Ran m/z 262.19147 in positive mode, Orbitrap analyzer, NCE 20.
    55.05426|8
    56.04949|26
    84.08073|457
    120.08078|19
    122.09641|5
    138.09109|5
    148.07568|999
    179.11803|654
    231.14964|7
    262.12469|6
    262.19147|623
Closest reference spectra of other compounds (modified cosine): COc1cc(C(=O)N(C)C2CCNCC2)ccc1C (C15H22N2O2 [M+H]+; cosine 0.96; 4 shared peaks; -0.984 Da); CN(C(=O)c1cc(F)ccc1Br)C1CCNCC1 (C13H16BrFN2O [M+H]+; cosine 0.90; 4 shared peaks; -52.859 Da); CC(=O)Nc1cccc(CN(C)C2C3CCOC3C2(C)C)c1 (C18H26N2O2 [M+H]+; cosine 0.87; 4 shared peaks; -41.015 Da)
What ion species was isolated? [M+H]+
Theoretical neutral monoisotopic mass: 261.1841
Formula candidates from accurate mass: C15H23N3O (+0.3 ppm), C12H24FN3O2 (-4.1 ppm)
Formula: C15H23N3O
Precursor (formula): C15H24N3O+
Peak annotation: 179.11803 C10H15N2O+; 148.07568 C9H10NO+; 84.08073 C5H10N+
Are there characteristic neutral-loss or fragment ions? 84.08073 = tetrahydropyridinium (piperidine type)
Give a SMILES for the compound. CN(C)c1cccc(C(=O)N(C)C2CCNCC2)c1
